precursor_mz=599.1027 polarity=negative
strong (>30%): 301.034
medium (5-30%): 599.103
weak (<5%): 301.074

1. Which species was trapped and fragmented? [M-H]-
2. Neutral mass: 600.1115
3. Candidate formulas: C13H28Cl2F5N10O3PS (-0.3 ppm), C31H22F2N4O3S2 (-0.3 ppm), C29H25FO11S (-0.3 ppm), C28H24O15 (-2.6 ppm), C15H29ClF4N4O12S (-4.6 ppm); 523 CHNOPSFCl formulas within 5 ppm
4. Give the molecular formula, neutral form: C28H24O15
5. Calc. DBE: 17
6. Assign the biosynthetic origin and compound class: Shikimates and Phenylpropanoids; Flavonoids
7. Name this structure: 2''-O-Galloylquercitrin
8. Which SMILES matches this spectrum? c1(O)cc(O)cc2oc(-c3ccc(O)c(O)c3)c(OC3OC(C)C(O)C(O)C3OC(=O)c3cc(O)c(O)c(O)c3)c(=O)c12
9. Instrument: Orbitrap ID-X
10. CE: NCE 20
